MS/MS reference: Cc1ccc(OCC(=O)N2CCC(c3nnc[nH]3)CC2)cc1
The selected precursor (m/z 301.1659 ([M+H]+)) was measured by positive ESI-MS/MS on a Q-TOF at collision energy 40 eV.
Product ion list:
abundant (30-100%): 151.0984 [C7H11N4+] | less abundant (5-30%): 91.0554 [C7H7+] / 96.0564 [C4H6N3+] / 121.0653 [C8H9O+] / 122.0720 [C6H8N3+] / 137.0827 [C6H9N4+] / 153.1141 [C7H13N4+] / 165.1140 [C8H13N4+]
